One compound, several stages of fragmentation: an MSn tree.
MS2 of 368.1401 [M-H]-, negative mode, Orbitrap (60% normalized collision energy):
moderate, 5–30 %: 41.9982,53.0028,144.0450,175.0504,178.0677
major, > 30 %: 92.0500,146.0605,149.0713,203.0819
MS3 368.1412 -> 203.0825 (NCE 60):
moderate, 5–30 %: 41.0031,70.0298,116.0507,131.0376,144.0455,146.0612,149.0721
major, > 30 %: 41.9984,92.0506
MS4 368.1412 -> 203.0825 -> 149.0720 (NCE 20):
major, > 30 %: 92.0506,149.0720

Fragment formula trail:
C20H19FN3O3- -(C9H8FNO)-> C11H11N2O2- -(C3H2O)-> C8H9N2O-
Identify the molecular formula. C20H20FN3O3. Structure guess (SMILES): CNC(=O)c1cccc(NC(=O)C2CC(=O)N(c3ccc(F)c(C)c3)C2)c1.
